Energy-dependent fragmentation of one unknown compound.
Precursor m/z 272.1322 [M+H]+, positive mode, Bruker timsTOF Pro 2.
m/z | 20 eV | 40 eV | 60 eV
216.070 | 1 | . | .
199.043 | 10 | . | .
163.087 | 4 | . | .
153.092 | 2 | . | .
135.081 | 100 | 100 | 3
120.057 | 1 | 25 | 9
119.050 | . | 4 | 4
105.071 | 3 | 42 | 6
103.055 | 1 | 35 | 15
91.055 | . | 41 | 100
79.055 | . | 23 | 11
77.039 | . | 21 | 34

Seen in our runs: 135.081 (C9H11O+) tops the low-energy scan, 91.055 (C7H7+) tops the high-energy scan.
1. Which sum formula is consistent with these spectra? C13H21NO3S
2. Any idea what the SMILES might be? COc1cc(S(=O)(=O)NCC(C)C)c(C)cc1C
